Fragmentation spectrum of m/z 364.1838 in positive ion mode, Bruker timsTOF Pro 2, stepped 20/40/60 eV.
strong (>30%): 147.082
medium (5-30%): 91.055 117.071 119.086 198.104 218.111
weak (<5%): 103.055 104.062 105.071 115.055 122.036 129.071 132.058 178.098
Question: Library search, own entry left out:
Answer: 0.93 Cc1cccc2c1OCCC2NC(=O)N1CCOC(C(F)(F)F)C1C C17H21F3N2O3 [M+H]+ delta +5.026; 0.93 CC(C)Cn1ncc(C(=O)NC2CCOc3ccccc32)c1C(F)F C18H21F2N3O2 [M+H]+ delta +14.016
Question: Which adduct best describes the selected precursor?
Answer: [M+H]+
Question: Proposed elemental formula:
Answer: C19H23F2N3O2
Question: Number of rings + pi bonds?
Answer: 9
Question: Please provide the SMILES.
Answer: Cc1cccc2c1OCCC2NC(=O)c1cnn(CC(C)C)c1C(F)F
